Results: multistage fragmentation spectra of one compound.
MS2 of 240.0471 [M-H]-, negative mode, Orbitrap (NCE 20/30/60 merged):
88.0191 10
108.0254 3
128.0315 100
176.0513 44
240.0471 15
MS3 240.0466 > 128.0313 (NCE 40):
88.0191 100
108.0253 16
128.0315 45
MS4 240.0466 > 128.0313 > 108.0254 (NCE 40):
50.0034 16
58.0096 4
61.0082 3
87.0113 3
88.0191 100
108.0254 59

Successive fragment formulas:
C11H8F2NO3- -(C5H4O3)-> C6H4F2N- -(FH)-> C6H3FN-
Formula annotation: C11H9F2NO3. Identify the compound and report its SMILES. O=C(O)C1(C(=O)Nc2c(F)cccc2F)CC1.
